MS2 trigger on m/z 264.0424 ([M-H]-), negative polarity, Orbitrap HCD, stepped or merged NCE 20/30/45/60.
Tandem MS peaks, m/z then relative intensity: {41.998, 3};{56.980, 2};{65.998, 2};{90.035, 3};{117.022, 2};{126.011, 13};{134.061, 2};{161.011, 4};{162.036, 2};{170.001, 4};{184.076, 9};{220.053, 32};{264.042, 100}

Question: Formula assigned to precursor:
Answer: C13H11ClNO3-
Question: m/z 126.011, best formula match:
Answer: C6H5ClN-
Question: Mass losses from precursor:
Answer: CO2 (carbon dioxide) to 220.053
Question: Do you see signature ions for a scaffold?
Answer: 41.998 = cyanate
Question: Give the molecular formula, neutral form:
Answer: C13H12ClNO3
Question: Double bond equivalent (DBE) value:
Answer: 8
Question: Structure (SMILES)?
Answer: O=C(O)c1ccc(NC(=O)C2CC=CC2)cc1Cl
